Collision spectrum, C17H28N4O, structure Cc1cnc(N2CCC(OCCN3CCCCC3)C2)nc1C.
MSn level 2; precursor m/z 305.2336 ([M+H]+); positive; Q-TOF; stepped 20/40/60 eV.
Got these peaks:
{"mzs": [305.234,112.113,176.119,161.095,174.103,107.061,220.146,160.088,84.081], "intensities": [100,48,34,8,6,5,4,4,3], "assignment": ["C17H29N4O+","C7H14N+","C10H14N3+","","C10H12N3+","C6H7N2+","C12H18N3O+","C9H10N3+","C5H10N+"]}
CCS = 169.5
